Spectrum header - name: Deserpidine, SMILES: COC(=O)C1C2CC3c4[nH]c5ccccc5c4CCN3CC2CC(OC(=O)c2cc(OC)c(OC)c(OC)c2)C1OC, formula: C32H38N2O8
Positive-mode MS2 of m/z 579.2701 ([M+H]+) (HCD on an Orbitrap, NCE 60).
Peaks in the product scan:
strong (>30%): 144.0805 195.0650
medium (5-30%): 79.0539 117.0697 130.0648 139.0751 152.0465 158.0961 167.0702 170.0963 192.1018 235.1230
